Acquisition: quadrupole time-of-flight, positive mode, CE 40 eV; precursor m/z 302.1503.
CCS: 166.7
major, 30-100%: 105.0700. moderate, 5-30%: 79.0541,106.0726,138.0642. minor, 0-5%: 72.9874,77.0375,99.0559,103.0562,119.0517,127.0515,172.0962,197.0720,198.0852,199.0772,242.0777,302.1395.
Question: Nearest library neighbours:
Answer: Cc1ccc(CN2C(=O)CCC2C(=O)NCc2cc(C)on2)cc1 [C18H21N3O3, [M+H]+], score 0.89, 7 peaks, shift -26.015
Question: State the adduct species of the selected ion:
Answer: [M+H]+
Question: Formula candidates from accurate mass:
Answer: C16H19N3O3 (+1.3 ppm), C10H25Cl2N5O (-2.0 ppm), C13H23ClF3NO (+3.3 ppm); 31 CHNOPSFCl formulas within 10 ppm
Question: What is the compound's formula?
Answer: C16H19N3O3
Question: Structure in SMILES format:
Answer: CCN(Cc1ccc(C)cc1)C(=O)c1c(C(=O)O)cnn1C
